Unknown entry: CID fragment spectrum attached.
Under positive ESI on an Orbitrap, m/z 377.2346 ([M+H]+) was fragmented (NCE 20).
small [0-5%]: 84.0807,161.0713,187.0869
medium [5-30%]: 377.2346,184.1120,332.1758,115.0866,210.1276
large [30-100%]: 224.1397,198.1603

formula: C20H29FN4O2
smiles: CCN1CCN(C2CCN(C(=O)NC(C)Cc3ccccc3F)CC2)C1=O
